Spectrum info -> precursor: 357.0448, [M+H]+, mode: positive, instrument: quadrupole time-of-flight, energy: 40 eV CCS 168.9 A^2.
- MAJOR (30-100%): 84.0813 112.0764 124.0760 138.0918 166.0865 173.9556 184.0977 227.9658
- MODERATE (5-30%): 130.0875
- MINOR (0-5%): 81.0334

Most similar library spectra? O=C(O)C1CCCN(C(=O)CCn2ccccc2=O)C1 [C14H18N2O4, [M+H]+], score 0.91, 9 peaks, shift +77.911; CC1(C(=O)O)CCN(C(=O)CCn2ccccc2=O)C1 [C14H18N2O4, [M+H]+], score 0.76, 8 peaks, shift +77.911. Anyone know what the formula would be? C14H17BrN2O4. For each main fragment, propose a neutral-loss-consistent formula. 227.9658 C8H7BrNO2+, 184.0977 C9H14NO3+, 173.9556 C5H5BrNO+, 166.0865 C9H12NO2+, 138.0918 C8H12NO+, 124.0760 C7H10NO+, 112.0764 C6H10NO+, 84.0813 C5H10N+. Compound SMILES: N1(C(=O)CCn2cc(Br)ccc2=O)CCCC(C(=O)O)C1.
